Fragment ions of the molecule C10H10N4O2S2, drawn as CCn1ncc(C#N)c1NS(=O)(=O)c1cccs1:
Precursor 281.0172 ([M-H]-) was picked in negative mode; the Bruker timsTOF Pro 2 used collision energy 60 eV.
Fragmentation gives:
64.0066 3
77.9654 2
82.9962 100
90.0099 88
91.0175 8
91.0296 4
92.0258 37
117.0210 3
119.0363 16
